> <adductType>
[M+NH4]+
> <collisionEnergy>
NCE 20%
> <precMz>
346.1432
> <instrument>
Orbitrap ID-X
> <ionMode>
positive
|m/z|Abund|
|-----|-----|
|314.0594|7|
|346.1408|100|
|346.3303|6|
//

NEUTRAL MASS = 328.1093
FORMULA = C14H20N2O5S
PRECURSOR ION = C14H24N3O5S+
